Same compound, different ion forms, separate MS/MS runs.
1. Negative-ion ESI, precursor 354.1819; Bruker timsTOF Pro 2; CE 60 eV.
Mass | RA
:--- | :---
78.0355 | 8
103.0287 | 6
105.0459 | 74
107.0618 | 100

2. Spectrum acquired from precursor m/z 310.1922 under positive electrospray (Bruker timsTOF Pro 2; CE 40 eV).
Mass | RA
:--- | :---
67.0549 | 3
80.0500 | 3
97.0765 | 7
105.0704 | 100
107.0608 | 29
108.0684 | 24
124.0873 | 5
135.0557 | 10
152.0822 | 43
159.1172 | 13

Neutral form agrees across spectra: 309.1837 from 354.1819 as [M+HCOO]-; 309.1849 from 310.1922 as [M+H]+.
Q: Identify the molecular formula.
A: C19H23N3O
Q: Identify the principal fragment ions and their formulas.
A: from the [M+HCOO]- precursor, 107.0618 C6H7N2-, 105.0459 C6H5N2-, 103.0287 C6H3N2-, 78.0355 C5H4N-
Q: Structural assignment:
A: Cc1cccc(C2(NC(=O)C(C)c3cncnc3)CCCC2)c1
